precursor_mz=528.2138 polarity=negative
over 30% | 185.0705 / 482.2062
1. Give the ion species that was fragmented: [M+HCOO]-
2. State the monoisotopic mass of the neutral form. 483.2158
3. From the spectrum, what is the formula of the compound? C29H29N3O4
4. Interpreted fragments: 482.2062 C29H28N3O4-
5. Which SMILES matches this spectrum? COc1ccc(C2C(C(=O)NCCc3c[nH]c4ccccc34)c3ccccc3C(=O)N2C)cc1OC
6. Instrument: Orbitrap ID-X
7. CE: NCE 15%
